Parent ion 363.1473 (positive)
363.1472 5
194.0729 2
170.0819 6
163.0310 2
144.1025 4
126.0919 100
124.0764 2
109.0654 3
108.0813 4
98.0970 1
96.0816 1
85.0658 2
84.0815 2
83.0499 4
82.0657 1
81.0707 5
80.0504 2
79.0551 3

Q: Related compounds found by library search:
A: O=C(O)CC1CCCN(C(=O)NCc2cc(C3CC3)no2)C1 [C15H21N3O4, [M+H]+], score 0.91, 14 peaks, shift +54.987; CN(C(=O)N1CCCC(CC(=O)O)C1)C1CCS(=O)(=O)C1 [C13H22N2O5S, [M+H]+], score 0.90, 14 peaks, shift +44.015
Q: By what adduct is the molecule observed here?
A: [M+H]+
Q: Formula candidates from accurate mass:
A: C14H28F2O4S2 (+0.9 ppm), C17H19FN4O4 (+2.7 ppm), C11H21F3N4O6 (-3.6 ppm), C12H25F2N2O6P (-5.0 ppm), C20H26O2S2 (+7.2 ppm); 95 CHNOPSFCl formulas within 10 ppm
Q: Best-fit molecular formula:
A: C17H19FN4O4
Q: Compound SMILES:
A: O=C(O)CC1CCCN(C(=O)NCc2nc(-c3cccc(F)c3)no2)C1
Q: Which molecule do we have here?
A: 2-[1-({[3-(3-fluorophenyl)-1,2,4-oxadiazol-5-yl]methyl}carbamoyl)piperidin-3-yl]acetic acid
Q: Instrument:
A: Bruker timsTOF Pro 2
Q: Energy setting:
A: 20/40/60 eV combined
Q: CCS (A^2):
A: 184.7
